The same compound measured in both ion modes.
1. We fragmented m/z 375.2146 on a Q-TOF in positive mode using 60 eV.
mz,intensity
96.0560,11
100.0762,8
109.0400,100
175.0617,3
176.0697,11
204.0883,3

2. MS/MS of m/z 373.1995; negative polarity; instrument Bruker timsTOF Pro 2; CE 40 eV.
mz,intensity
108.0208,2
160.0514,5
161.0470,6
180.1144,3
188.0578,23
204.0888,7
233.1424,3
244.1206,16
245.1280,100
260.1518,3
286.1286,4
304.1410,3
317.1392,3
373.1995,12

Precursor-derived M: 374.2073 from 375.2146 as [M+H]+, 374.2068 from 373.1995 as [M-H]-.
FORMULA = C18H26N6O3
FRAGMENTS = from the [M+H]+ precursor, 175.0617 C8H7N4O+; 109.0400 C5H5N2O+; 100.0762 C5H10NO+; 96.0560 C4H6N3+
SMILES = Cc1nn(C(C)(C)C)cc1C(=O)Nc1cnn(CC(=O)N2CCOCC2)c1
